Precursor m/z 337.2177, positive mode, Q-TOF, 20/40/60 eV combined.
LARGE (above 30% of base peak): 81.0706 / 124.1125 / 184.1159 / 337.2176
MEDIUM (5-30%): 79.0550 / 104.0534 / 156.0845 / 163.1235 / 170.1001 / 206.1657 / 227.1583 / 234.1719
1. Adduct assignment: [M+H]+
2. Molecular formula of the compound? C16H28N6S
3. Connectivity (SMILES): CC(NCC1(N2CCSCC2)CCCC1)c1nnnn1C1CC1
4. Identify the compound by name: [1-(1-cyclopropyl-1H-1,2,3,4-tetrazol-5-yl)ethyl]({[1-(thiomorpholin-4-yl)cyclopentyl]methyl})amine
